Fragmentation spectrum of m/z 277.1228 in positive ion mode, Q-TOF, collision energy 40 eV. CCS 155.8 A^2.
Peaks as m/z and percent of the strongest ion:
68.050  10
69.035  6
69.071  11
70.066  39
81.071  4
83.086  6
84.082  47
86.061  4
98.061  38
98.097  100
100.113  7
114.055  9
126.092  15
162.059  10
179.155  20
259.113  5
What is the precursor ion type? [M+H]+. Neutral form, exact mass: 276.1144. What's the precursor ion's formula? C11H21N2O4S+. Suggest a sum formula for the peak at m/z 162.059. C6H12NO2S+. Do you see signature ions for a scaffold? 84.082 = tetrahydropyridinium (piperidine type); 70.066 = pyrrolinium (proline/pyrrolidine immonium). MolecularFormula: C11H20N2O4S. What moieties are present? carboxylic acid; sulfonamide; piperidine; pyrrolidine. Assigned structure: CC1CCCN(S(=O)(=O)N2CCC(C(=O)O)C2)C1.
